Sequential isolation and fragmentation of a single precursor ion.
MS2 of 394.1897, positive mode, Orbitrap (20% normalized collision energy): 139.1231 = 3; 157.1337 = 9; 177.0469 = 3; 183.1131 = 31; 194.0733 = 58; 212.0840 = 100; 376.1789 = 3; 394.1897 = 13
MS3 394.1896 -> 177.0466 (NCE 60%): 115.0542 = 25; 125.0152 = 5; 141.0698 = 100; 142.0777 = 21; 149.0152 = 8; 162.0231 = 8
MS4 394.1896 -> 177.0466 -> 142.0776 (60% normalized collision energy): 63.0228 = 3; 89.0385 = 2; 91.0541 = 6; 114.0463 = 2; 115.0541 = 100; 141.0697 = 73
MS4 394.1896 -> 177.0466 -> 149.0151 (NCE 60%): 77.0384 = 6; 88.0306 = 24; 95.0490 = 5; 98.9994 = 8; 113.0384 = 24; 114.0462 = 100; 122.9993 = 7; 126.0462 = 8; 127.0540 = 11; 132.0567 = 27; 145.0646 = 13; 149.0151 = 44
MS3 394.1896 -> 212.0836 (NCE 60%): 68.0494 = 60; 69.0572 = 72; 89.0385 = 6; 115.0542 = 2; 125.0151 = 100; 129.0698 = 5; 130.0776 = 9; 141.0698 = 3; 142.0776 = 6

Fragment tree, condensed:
C20H29ClN3O3+ -(C9H19N3O3)-> C11H10Cl+ -(Cl)-> C11H10+
C20H29ClN3O3+ -(C9H19N3O3)-> C11H10Cl+ -(C2H4)-> C9H6Cl+
C20H29ClN3O3+ -(C9H14N2O2)-> C11H15ClNO+
Question: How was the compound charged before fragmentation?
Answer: [M+H]+
Question: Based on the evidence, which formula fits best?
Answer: C20H28ClN3O3
Question: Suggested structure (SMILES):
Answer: CC(=O)N1CCC(CNC(=O)N2CCC(O)(Cc3cccc(Cl)c3)C2)CC1
